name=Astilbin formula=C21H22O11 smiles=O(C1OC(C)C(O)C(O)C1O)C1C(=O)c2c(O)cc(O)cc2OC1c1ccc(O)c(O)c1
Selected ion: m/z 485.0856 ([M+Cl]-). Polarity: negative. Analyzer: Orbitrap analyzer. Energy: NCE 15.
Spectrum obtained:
strong (>30%): 449.1071
medium (5-30%): 303.0495 151.0038 285.0393
